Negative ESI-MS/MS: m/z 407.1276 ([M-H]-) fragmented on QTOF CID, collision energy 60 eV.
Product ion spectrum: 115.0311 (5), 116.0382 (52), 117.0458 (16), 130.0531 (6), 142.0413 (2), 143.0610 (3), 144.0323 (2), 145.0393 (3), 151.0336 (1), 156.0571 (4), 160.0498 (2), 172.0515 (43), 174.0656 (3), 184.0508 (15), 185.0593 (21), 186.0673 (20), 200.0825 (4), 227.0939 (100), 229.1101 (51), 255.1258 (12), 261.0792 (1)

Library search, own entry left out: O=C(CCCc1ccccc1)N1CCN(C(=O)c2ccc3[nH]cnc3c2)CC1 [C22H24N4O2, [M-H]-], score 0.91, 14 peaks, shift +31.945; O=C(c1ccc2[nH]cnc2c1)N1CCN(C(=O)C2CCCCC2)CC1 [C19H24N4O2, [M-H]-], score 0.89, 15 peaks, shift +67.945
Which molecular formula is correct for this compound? C22H21ClN4O2
Composition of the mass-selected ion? C22H20ClN4O2-
Fragmentation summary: 255.1258 C14H15N4O-; 229.1101 C12H13N4O-; 227.0939 C12H11N4O-; 186.0673 C10H8N3O-; 184.0508 C10H6N3O-; 172.0515 C9H6N3O-; 117.0458 C7H5N2-; 116.0382 C7H4N2-
Hydrogen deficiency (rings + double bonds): 14
Output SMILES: O=C(c1ccc2[nH]cnc2c1)N1CCN(C(=O)C2(c3cccc(Cl)c3)CC2)CC1
